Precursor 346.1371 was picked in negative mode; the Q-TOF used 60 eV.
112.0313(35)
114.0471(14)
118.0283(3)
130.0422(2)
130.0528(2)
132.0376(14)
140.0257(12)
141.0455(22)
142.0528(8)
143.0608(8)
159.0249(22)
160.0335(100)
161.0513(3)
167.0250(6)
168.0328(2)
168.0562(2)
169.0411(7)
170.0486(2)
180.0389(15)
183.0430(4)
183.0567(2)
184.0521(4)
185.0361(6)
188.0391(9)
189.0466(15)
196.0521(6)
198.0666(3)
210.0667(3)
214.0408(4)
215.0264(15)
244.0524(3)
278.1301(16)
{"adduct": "[M-H]-", "candidate_formulas": "C18H19F2N3O2 (-0.5 ppm), C9H21F3N7O2P (-0.8 ppm), C12H24ClF2N3O4 (+5.9 ppm), C11H22N7O4P (-7.8 ppm); 61 CHNOPSFCl formulas within 10 ppm", "formula": "C18H19F2N3O2", "fragments": "278.1301 C17H16N3O-; 215.0264 C11H4FN2O2-; 189.0466 C10H6FN2O-; 188.0391 C10H5FN2O-; 169.0411 C10H5N2O-; 143.0608 C9H7N2-; 142.0528 C9H6N2-; 141.0455 C9H5N2-", "name": "5-{3-[3-(difluoromethoxy)phenyl]-1H-pyrazole-4-carbonyl}-5-azaspiro[2.5]octane", "smiles": "O=C(c1c[nH]nc1-c1cccc(OC(F)F)c1)N1CCCC2(CC2)C1"}
